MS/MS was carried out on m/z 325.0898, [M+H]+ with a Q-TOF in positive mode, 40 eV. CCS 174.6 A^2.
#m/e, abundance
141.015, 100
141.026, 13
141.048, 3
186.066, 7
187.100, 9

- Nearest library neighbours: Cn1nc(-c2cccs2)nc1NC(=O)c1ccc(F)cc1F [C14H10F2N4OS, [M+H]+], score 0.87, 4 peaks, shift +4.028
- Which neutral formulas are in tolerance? C17H10F2N4O (+0.8 ppm), C9H17N4O7P (-3.0 ppm), C13H18F2O5S (-5.5 ppm); 79 CHNOPSFCl formulas within 10 ppm
- Molecular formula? C17H10F2N4O
- Parent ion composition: C17H11F2N4O+
- Top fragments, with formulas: 186.066 C10H8N3O+, 141.015 C7H3F2O+
- Any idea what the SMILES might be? Fc1cc(F)ccc1C(=O)Nc1ccnn1-c1ccc(C#N)cc1
